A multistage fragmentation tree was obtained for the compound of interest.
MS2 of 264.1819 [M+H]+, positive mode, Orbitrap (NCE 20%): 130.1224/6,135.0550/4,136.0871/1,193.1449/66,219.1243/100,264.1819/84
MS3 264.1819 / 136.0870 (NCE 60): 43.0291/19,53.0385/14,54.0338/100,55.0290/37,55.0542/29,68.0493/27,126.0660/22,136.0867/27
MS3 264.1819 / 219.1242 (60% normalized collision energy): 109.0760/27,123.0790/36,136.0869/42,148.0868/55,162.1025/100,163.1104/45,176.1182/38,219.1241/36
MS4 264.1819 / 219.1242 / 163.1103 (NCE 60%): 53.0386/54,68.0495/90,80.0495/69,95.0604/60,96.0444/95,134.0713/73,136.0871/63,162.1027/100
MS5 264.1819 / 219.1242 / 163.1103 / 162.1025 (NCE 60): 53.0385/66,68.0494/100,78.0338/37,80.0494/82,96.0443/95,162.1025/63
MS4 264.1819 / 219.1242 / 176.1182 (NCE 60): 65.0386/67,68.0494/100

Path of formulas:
C13H22N5O+, minus C6H12N2O gives C7H10N3+
C13H22N5O+, minus C2H7N gives C11H15N4O+, minus C2H2NO gives C9H13N3+, minus H gives C9H12N3+
C13H22N5O+, minus C2H7N gives C11H15N4O+, minus CHNO gives C10H14N3+
Question: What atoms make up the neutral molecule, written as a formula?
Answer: C13H21N5O
Question: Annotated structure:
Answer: CCNC(=O)N1CCCC(c2nnc3n2CCC3)C1
